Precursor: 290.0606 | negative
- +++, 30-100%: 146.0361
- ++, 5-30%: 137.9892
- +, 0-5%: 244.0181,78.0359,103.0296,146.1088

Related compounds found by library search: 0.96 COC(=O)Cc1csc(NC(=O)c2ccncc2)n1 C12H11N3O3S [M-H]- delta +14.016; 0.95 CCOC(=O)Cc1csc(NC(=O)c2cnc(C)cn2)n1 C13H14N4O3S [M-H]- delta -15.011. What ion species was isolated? [M-H]-. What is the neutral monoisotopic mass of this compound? 291.0678. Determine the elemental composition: C13H13N3O3S. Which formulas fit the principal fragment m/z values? 244.0181 C11H6N3O2S-, 137.9892 C5H2N2OS-, 78.0359 C5H4N-. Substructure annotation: ester; amide; pyridine; thiazole. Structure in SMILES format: CCOC(=O)Cc1csc(NC(=O)c2ccncc2)n1. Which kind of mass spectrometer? Bruker timsTOF Pro 2. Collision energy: 40 eV. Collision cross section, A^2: 169.5.
